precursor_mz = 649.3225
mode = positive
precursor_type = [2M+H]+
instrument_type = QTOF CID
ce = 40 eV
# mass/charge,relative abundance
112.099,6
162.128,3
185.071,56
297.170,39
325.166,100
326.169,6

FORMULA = C18H20N4O2
GROUPS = amide; lactam; benzene ring; piperazine; pyrazole
SMILES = C(=O)(c1cnn(-c2ccccc2C)c1)N1CCN(C2CC2)C(=O)C1
